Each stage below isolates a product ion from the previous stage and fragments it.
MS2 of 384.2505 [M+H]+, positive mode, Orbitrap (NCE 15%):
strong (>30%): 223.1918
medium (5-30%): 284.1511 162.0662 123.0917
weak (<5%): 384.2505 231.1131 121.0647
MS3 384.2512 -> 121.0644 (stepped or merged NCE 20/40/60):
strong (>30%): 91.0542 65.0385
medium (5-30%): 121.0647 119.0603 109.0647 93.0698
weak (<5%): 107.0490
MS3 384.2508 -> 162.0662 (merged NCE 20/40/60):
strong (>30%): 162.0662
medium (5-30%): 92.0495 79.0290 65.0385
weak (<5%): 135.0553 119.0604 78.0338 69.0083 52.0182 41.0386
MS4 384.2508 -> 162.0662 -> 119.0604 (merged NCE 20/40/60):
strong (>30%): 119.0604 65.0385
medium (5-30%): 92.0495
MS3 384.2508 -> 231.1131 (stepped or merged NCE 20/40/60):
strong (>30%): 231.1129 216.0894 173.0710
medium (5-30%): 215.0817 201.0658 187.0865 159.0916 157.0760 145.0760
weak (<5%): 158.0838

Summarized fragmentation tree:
C20H30N7O+ -(C12H22N4)-> C8H8N3O+ -(CHNO)-> C7H7N2+
C20H30N7O+ -(C9H17N2)-> C11H13N5O+
Q: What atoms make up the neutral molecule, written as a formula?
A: C20H29N7O
Q: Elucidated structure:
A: C1CC1c1ccc(NC(=O)N2CCCN(Cc3cnn(CCC)c3)CC2)nn1
